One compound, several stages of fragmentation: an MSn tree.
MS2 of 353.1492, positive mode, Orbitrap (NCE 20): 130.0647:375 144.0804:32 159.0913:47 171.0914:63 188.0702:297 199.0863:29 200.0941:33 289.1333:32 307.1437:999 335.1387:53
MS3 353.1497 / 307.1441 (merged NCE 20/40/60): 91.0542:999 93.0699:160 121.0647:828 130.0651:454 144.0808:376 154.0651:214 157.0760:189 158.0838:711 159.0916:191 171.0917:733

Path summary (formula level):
C20H21N2O4+, minus CH2O2 gives C19H19N2O2+
ADDUCT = [M+H]+
FORMULA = C20H20N2O4
SMILES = Cc1ccccc1OCC(=O)NC(Cc1c[nH]c2ccccc12)C(=O)O
